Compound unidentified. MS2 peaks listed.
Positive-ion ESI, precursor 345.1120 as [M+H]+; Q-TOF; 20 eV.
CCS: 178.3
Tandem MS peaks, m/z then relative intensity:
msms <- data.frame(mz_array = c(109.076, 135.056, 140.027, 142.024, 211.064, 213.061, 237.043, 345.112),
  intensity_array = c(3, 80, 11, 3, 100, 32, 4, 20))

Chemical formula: C17H17ClN4O2
Compound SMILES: O=C(NCc1ccncc1)NC1CCN(c2ccc(Cl)cc2)C1=O
